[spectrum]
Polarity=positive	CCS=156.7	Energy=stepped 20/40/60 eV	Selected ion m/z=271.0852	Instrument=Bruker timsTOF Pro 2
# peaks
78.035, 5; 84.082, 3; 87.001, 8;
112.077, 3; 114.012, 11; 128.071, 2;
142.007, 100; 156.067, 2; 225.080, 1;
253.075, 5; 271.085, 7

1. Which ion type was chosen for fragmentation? [M+H]+
2. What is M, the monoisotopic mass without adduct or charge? 270.0771
3. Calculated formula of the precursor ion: C12H16ClN2O3+
4. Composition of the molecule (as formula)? C12H15ClN2O3
5. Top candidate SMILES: Cn1cc(Cl)cc1C(=O)N1CCCC(C(=O)O)C1
